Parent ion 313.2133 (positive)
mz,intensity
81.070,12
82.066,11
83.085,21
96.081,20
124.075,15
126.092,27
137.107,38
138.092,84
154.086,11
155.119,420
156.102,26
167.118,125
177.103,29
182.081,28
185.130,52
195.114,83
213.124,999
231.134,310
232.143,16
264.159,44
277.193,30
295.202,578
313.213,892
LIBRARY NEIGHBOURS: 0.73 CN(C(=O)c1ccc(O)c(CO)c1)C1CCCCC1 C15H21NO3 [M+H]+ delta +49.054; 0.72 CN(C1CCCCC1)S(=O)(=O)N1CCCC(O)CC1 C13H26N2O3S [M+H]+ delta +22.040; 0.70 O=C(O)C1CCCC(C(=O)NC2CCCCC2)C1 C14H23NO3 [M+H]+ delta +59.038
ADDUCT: [M+H]+
NEUTRAL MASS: 312.2049
FORMULA: C16H28N2O4
FRAGMENTS: 295.202 C16H27N2O3+, 231.134 C10H19N2O4+, 213.124 C10H17N2O3+, 167.118 C9H15N2O+, 155.119 C8H15N2O+
SMILES: CNC(=O)CC1(O)CCCN(C(=O)COCC2CCCC2)C1
INSTRUMENT: Bruker timsTOF Pro 2
COLLISION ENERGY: 20 eV
CCS: 177.0
